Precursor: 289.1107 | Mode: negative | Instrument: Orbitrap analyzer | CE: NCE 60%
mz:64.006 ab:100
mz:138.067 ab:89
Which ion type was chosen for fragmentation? [M-H]-. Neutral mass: 290.1179. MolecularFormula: C14H15FN4O2.
